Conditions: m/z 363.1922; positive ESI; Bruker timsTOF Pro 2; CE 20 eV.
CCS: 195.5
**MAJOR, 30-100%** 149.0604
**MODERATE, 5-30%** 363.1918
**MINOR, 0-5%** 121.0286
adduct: [M+H]+
formula: C19H26N2O5
smiles: CCOc1ccc(C(=O)N2CCC(NC(=O)C3COCCO3)CC2)cc1
